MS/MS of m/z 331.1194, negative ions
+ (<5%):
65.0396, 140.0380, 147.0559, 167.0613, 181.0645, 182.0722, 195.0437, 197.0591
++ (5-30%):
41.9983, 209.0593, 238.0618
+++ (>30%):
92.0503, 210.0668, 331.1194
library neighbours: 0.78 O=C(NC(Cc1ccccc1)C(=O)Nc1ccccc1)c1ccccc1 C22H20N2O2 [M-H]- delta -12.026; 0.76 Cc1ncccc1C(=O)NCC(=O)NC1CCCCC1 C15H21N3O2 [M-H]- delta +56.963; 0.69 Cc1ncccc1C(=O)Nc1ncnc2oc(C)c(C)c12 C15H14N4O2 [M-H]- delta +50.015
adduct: [M-H]-
formula: C19H16N4O2
fragments: 238.0618 C13H8N3O2-; 210.0668 C12H8N3O-; 209.0593 C12H7N3O-; 92.0503 C6H6N-; 41.9983 CNO-
groups: amide, benzene ring, pyridine, pyrazole
smiles: Cc1ccc2ncc3c(=O)n(CC(=O)Nc4ccccc4)[nH]c3c2c1
name: 2-{8-METHYL-3-OXO-2H,3H,5H-PYRAZOLO[4,3-C]QUINOLIN-2-YL}-N-PHENYLACETAMIDE
instrument: Orbitrap ID-X, MSn scans merged into one pseudo-MS2
collision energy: merged NCE 20/40/45/60
